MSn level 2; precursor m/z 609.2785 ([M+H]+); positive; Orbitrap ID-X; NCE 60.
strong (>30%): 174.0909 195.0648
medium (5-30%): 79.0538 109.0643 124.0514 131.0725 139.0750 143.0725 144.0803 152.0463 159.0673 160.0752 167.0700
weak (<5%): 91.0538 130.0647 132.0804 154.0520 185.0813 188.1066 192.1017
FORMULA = C33H40N2O9
PRECURSOR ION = C33H41N2O9+
CLASS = Alkaloids and derivatives / Yohimbine alkaloids
GROUPS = ester, methoxy, tertiary amine, benzene ring, indole, piperidine
SMILES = COC(=O)C1C2CC3c4[nH]c5cc(OC)ccc5c4CCN3CC2CC(OC(=O)c2cc(OC)c(OC)c(OC)c2)C1OC
NAME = reserpine
MAIN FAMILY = Apocynaceae
